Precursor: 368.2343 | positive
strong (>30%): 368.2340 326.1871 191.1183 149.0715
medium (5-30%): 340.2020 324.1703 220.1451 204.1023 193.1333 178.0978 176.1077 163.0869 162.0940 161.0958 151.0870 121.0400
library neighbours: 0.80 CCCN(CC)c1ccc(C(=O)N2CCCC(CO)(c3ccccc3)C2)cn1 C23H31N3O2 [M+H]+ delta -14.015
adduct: [M+H]+
formula: C22H29N3O2
smiles: CCCN(CC)c1ccc(C(=O)N2CCc3cccc(OC)c3CC2)cn1
instrument: Bruker timsTOF Pro 2
collision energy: 40 eV
ccs: 193.6
